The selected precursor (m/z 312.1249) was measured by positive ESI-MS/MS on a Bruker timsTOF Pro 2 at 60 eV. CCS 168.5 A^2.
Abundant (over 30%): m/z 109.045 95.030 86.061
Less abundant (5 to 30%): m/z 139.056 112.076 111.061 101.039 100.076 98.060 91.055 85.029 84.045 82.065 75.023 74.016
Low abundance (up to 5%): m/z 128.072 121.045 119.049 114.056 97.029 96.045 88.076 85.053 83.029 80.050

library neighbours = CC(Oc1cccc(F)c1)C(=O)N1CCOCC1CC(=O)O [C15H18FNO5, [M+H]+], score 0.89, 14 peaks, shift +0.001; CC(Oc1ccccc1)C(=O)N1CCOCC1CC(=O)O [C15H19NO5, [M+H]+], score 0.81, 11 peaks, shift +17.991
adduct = [M+H]+
formula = C15H18FNO5
fragments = 109.045 C7H6F+, 95.030 C6H4F+, 86.061 C4H8NO+
smiles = CC(Oc1cccc(F)c1)C(=O)N1CCOC(CC(=O)O)C1
name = 2-{4-[2-(3-fluorophenoxy)propanoyl]morpholin-2-yl}acetic acid
